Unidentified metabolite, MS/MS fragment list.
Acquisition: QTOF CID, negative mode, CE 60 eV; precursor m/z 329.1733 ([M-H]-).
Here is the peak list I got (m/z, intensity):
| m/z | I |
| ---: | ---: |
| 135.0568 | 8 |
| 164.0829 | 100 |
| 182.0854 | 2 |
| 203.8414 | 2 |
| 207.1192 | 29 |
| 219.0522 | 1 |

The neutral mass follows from [M-H]- as 329.1733 + 1.0073 = 330.1806 Da.
For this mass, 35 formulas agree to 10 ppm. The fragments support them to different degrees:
C16H22N6O2 +0.5 ppm, 98%
C13H26ClF3N4 +2.3 ppm, 98%
C14H21F3N6 +7.9 ppm, 98%
Tied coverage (C16H22N6O2 / C14H21F3N6). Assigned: C16H22N6O2 | +0.5 ppm | RDBE 9
Breaking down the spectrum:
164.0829 C8H10N3O-, loss of C8H11N3O
135.0568 C7H7N2O-, loss of C9H14N4O
In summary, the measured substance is c1cc(CC(=O)N2CCC(c3cc(O)nc(N(C)C)n3)C2)n(C)n1, of composition C16H22N6O2.
Heads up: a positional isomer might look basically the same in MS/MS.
